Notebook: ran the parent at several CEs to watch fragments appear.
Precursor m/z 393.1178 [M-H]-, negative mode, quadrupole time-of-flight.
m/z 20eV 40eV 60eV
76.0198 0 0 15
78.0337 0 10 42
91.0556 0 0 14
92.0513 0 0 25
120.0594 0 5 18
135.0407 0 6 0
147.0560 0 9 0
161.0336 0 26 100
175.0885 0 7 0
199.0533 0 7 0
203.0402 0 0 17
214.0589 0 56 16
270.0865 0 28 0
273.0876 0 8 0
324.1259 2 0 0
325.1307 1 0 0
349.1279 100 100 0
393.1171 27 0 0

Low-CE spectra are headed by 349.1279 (C17H16F3N4O-); high-CE spectra are headed by 161.0336 (C6H4F3N2-).
Top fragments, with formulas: 349.1279 C17H16F3N4O-; 270.0865 C12H11F3N3O-; 214.0589 C9H7F3N3-; 161.0336 C6H4F3N2-; 78.0337 C5H4N-. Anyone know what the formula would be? C18H17F3N4O3. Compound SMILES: O=C(NC1CCN(c2ccc(C(F)(F)F)cn2)CC1)c1ccc(C(=O)O)nc1.
